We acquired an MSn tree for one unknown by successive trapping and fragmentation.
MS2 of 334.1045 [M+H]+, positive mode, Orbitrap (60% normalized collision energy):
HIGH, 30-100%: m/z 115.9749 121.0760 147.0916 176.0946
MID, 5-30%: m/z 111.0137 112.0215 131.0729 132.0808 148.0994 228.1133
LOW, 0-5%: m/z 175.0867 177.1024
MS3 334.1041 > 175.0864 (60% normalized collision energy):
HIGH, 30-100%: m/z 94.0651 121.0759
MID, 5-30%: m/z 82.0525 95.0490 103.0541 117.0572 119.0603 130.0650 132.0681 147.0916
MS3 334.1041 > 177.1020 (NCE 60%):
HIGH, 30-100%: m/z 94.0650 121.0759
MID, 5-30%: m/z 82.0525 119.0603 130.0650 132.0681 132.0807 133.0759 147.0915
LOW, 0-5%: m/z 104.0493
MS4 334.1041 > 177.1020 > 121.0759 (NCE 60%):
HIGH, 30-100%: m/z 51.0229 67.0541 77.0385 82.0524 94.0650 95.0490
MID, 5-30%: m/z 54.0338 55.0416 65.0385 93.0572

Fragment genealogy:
C16H20N3OS2+ -(C6H9NS2)-> C10H11N2O+
C16H20N3OS2+ -(C6H7NS2)-> C10H13N2O+ -(C3H4O)-> C7H9N2+
1. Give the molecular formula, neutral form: C16H19N3OS2
2. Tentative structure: CSCc1cnc(CNc2ccc3c(c2)CCCC(=O)N3)s1
